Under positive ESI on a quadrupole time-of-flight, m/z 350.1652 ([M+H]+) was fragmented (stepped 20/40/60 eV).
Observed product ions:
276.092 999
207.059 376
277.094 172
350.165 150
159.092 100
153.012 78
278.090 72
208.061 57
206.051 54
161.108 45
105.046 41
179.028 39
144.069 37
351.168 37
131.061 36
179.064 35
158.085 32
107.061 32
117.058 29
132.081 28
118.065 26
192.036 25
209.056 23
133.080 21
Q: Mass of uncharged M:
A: 349.1572
Q: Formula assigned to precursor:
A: C16H24N5O2S+
Q: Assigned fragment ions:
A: 276.092 C12H14N5OS+, 207.059 C10H11N2OS+, 161.108 C10H13N2+, 159.092 C10H11N2+, 153.012 C6H5N2OS+
Q: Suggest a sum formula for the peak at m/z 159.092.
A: C10H11N2+
Q: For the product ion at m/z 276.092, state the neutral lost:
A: C4H10O
Q: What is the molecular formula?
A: C16H23N5O2S
Q: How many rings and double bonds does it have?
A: 8
Q: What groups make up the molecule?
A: sulfone, pyridine, piperidine
Q: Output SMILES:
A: CC(C)(C)S(=O)(=O)c1ccc(N2CCC(n3cncn3)CC2)cn1
